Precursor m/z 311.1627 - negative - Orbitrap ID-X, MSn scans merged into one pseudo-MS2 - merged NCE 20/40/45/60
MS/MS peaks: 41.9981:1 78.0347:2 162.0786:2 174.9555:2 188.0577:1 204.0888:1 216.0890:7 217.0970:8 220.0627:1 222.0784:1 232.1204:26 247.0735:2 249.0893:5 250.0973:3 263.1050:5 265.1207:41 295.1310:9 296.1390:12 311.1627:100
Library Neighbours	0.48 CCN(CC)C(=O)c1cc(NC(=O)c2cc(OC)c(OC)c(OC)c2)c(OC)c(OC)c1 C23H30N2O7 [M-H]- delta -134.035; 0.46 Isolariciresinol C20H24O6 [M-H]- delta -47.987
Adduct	[M-H]-
Neutral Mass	312.1699
Formula	C16H20N6O
Precursor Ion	C16H19N6O-
Neutral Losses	CH3 (a methyl radical) to 296.1390
Rdbe	10
Groups	amide; pyridine; pyrrolidine; pyrimidine
Smiles	CN(C)c1nc(N2CCCC2)ncc1NC(=O)c1cccnc1
